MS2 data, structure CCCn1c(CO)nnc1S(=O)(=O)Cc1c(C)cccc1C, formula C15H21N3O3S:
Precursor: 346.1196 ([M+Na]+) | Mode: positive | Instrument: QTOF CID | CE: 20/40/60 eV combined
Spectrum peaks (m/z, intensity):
above 30% of base peak: [119.086 [C9H11+] 183.088 282.159 346.120 [C15H21N3NaO3S+]]
5-30%: [77.039 [C6H5+] 91.056 [C7H7+] 92.058 103.055 [C8H7+] 107.058 117.068 168.077 225.135 228.024 [C11H6N3OS+] 265.156]
